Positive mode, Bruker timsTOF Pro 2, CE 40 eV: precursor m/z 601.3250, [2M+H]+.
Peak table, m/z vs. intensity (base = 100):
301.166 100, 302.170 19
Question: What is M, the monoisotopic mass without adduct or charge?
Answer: 300.1586
Question: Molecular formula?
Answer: C16H20N4O2
